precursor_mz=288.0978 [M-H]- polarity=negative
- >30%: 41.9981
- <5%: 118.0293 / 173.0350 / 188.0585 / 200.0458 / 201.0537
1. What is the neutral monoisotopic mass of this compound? 289.1063
2. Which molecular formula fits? C14H15N3O4
3. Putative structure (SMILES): COc1cccc(-c2noc(N3CCCC3C(=O)O)n2)c1
4. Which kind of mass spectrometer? Orbitrap ID-X
5. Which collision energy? 60% (normalized)
